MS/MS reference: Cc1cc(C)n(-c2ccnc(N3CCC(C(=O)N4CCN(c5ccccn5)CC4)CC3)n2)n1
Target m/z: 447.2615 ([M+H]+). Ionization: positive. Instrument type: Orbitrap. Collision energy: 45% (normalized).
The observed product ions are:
Low [up to 5%]	228.125 [C12H14N5+] 254.140 [C14H16N5+] 266.140 [C15H16N5+] 447.261 [C24H31N8O+]
Mid [5 to 30%]	121.076 [C7H9N2+] 164.118 [C9H14N3+]
High [over 30%]	202.109 [C10H12N5+] 256.156 [C14H18N5+] 284.151 [C15H18N5O+]
